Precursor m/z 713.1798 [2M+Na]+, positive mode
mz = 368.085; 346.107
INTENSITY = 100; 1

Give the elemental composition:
C17H16FN3O2S
The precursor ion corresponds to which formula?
C34H32F2N6NaO4S2+
Instrument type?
Bruker timsTOF Pro 2
Collision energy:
40 eV
CCS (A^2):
236.7
